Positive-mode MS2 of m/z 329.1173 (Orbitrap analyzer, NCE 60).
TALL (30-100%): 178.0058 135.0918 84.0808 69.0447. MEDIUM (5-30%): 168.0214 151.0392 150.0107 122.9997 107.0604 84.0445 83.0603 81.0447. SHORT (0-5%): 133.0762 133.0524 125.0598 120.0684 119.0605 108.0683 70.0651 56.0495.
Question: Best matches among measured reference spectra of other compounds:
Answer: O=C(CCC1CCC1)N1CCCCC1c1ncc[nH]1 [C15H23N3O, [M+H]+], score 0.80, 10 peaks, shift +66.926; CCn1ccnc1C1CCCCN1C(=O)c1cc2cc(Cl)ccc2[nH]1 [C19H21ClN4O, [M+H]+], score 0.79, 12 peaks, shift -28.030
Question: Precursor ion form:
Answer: [M+H]+
Question: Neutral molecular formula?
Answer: C17H17ClN4O
Question: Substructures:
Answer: amide; benzene ring; indole; piperidine; imidazole; aryl chloride
Question: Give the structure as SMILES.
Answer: c1c(Cl)ccc2[nH]c(C(=O)N3CCCCC3c3ncc[nH]3)cc12
